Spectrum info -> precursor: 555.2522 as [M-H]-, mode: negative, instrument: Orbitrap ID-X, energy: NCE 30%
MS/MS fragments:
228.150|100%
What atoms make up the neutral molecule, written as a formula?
C31H33FN6O3
Write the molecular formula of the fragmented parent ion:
C31H32FN6O3-
Classification:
Pyrazoles
Identify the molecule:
Pexmetinib
Top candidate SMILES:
Cc1ccc(-n2nc(C(C)(C)C)cc2NC(=O)NCc2cc(F)ccc2Oc2ccc3c(cnn3CCO)c2)cc1
